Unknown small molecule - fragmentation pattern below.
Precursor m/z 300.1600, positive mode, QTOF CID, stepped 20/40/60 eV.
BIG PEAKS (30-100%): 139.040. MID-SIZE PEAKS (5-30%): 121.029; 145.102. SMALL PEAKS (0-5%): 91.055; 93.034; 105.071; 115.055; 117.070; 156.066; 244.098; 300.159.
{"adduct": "[M+H]+", "formula": "C18H21NO3", "smiles": "Cc1oc(C(=O)NC2(c3ccccc3)CC2(C)C)cc1CO"}
